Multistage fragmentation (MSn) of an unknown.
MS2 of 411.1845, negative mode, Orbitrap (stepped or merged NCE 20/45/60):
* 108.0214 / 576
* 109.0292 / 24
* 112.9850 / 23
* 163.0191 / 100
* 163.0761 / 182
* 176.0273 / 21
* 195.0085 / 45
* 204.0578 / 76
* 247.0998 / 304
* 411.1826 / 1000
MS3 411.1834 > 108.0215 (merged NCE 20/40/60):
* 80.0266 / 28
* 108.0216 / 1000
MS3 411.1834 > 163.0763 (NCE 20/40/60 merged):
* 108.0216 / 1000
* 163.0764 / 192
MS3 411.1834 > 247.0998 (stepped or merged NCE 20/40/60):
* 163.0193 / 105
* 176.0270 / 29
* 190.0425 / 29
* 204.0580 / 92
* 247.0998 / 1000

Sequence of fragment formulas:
C24H28ClN2O2- -(C14H17ClN2)-> C10H11O2-
C24H28ClN2O2- -(C10H12O2)-> C14H16ClN2-
Adduct: [M-H]-
Formula: C24H29ClN2O2
Class: Organoheterocyclic compounds > Indoles and derivatives > Indoles
Smiles: CC(C)(Cc1c[nH]c2ccc(Cl)cc12)NCCOc1ccccc1OCC1CC1
